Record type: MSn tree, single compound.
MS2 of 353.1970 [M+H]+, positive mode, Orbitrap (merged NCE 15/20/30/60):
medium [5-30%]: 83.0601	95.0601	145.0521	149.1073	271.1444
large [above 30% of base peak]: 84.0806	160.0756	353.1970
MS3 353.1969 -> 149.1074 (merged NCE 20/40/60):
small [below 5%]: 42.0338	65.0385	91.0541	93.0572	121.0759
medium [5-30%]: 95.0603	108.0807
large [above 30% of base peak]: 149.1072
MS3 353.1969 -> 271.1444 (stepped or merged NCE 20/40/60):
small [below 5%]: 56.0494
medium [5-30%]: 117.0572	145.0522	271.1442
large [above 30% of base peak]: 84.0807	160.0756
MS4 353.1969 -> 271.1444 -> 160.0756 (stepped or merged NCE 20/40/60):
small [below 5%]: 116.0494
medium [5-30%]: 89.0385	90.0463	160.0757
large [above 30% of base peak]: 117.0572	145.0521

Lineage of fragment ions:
C20H25N4O2+ -(C11H12N2O2)-> C9H13N2+
C20H25N4O2+ -(C4H6N2)-> C16H19N2O2+ -(C6H9NO)-> C10H10NO+
{"formula": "C20H24N4O2", "smiles": "c1[nH]c2ccc(OC)cc2c1CC(=O)N1CCCCC1c1ccnn1C"}
